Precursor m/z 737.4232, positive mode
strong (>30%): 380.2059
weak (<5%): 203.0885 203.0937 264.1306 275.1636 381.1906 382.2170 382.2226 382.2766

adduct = [2M+Na]+
neutral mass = 357.2165
formula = C19H27N5O2
groups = urea, benzene ring
smiles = CC1(C)CN(C(=O)NCc2n[nH]c(C(C)(C)C)n2)Cc2ccccc2O1
instrument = Bruker timsTOF Pro 2
collision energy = 60 eV
ccs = 269.3
